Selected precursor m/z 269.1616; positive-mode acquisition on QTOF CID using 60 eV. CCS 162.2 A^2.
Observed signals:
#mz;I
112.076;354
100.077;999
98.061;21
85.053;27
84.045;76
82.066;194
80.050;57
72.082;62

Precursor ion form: [M+H]+. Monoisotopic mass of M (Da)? 268.1535. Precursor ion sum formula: C12H21N4O3+. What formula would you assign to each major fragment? 112.076 C6H10NO+; 100.077 C5H10NO+; 84.045 C4H6NO+; 82.066 C5H8N+; 72.082 C4H10N+. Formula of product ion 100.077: C5H10NO+. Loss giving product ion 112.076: C6H11N3O2. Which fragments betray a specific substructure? 100.077 = methylene-morpholinium. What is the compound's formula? C12H20N4O3. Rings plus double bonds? 5. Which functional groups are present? amide; tertiary amine; morpholine. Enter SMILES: CCCc1nc(CN2CCOC(C)C2C(N)=O)no1.
